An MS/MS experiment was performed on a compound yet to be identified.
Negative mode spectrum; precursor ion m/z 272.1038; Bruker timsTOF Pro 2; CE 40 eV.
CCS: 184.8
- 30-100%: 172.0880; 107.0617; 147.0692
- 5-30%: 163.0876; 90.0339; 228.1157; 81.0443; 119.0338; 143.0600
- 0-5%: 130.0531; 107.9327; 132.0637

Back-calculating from [M-H]-, 272.1038 + 1.0073 yields a neutral mass of 273.1111 Da.
Exam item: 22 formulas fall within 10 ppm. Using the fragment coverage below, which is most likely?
C12H17F2N3S -0.2 ppm, 68%
C14H15N3O3 -1.0 ppm, 95%
C8H16N7O2P +2.8 ppm, 91%
C12H14F3N3O +8.0 ppm, 87%
C10H11N9O +8.9 ppm, 87%
Formula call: C14H15N3O3 | -1.0 ppm | RDBE 9
Fragment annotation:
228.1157 C13H14N3O-, loss of carbon dioxide (CO2)
172.0880 C10H10N3-, loss of C4H4O3
147.0692 C9H9NO-, loss of C5H5N2O2
143.0600 C9H7N2-, loss of C5H7NO3
90.0339 C6H4N-, loss of C8H10N2O3
81.0443 C4H5N2-, loss of C10H9NO3
Fragments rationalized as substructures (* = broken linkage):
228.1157 *c1cnn(-c2cccc(NC(=O)CC)c2)c1C
172.0880 *Nc1cccc(-n2ncc(*)c2C)c1
147.0692 *c1cccc(NC(=O)CC)c1
90.0339 *Nc1cccc(*)c1
The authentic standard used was 5-methyl-1-(3-propanamidophenyl)-1H-pyrazole-4-carboxylic acid, C14H15N3O3, SMILES CCC(=O)Nc1cccc(-n2ncc(C(=O)O)c2C)c1.
